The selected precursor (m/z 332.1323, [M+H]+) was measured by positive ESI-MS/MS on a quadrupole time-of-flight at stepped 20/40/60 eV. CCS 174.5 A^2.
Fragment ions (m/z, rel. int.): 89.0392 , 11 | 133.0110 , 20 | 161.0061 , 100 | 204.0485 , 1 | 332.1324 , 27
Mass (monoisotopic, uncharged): 331.1242. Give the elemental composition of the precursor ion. C18H22NO3S+. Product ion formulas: 161.0061 C9H5OS+; 133.0110 C8H5S+; 89.0392 C7H5+. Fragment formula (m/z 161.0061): C9H5OS+. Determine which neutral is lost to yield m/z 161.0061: C9H17NO2. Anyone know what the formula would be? C18H21NO3S. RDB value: 9. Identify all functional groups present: amide, benzene ring, thiophene. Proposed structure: O=C(c1cc2ccccc2s1)N1CCOCC2(CCOCC2)C1.
